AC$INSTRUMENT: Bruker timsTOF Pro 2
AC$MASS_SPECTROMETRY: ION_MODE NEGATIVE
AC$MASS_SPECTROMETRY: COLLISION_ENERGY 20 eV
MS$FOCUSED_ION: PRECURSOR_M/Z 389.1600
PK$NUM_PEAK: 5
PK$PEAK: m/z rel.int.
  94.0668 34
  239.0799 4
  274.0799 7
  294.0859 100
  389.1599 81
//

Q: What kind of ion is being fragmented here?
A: [M-H]-
Q: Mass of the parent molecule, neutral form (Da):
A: 390.1667
Q: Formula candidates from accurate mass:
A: C20H21F3N4O (+1.4 ppm), C23H20F2N4 (+4.3 ppm), C20H27ClN4S (+7.1 ppm), C19H29ClF2N2S (-9.0 ppm); 110 CHNOPSFCl formulas within 10 ppm
Q: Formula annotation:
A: C20H21F3N4O
Q: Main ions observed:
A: 294.0859 C14H11F3N3O-; 274.0799 C14H10F2N3O-; 239.0799 C12H10F3N2-
Q: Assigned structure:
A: Cc1cc(C)n(-c2ccc(CNC(=O)C3(C#N)CCCC3)c(C(F)(F)F)c2)n1
